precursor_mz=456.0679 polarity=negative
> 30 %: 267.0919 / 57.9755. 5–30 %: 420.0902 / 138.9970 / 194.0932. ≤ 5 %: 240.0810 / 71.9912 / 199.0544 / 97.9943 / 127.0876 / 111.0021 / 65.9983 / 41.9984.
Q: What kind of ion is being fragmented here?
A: [M+Cl]-
Q: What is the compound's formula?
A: C18H20ClN5O3S
Q: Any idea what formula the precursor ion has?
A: C18H20Cl2N5O3S-
Q: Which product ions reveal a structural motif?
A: 41.9984 = cyanate
Q: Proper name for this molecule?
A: 1-[2-(2-{[(4-CHLOROPHENYL)CARBAMOYL]AMINO}-1,3-THIAZOL-4-YL)ACETYL]PIPERIDINE-4-CARBOXAMIDE
Q: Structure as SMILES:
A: NC(=O)C1CCN(C(=O)Cc2csc(NC(=O)Nc3ccc(Cl)cc3)n2)CC1
Q: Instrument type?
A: Orbitrap ID-X, MSn scans merged into one pseudo-MS2
Q: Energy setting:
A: stepped or merged NCE 15/20/40/60
